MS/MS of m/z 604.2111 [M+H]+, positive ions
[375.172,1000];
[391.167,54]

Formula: C32H33N3O7S
Annotate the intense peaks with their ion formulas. 375.172 C23H23N2O3+
2D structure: CCOc1c2c(c(OCC)c3ncccc13)CN(c1ccc(CS(=O)(=O)NC(=O)Cc3ccccc3OC)cc1C)C2=O
Instrument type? Orbitrap ID-X
Collision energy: NCE 30
